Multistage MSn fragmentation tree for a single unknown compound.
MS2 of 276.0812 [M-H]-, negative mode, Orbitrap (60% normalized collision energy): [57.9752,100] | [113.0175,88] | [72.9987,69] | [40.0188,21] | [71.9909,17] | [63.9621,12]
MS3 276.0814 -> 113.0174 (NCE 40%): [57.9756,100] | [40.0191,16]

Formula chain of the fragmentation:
C13H14N3O2S- -(C9H9NO2)-> C4H5N2S-
{"formula": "C13H15N3O2S", "smiles": "C(=O)(O)C(c1ccccc1)N(C)Cc1nnc(C)s1", "name": "2-{methyl[(5-methyl-1,3,4-thiadiazol-2-yl)methyl]amino}-2-phenylacetic acid"}
